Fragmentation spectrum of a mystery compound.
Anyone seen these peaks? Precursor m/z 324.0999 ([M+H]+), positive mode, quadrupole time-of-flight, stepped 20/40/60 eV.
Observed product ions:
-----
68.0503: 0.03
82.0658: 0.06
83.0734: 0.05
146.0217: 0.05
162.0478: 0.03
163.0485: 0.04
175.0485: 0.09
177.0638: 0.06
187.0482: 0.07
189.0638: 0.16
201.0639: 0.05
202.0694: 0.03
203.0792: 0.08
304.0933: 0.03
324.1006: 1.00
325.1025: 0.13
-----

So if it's [M+H]+, the molecule itself is 324.0999 - 1.0073 = 323.0926 Da.
formula_candidates=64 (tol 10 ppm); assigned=C12H16F3N3O2S; error=+3.4 ppm; rdbe=5
Identify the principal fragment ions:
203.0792 C9H10F3N2+, loss of C3H7NO2S
189.0638 C8H8F3N2+, loss of C4H9NO2S
187.0482 C8H6F3N2+, loss of C4H11NO2S
175.0485 C7H6F3N2+, loss of C5H11NO2S
82.0658 C5H8N+, loss of C7H9F3N2O2S
Confirmed: CS(=O)(=O)N1CCCN(c2ccc(C(F)(F)F)cn2)CC1 (C12H16F3N3O2S).
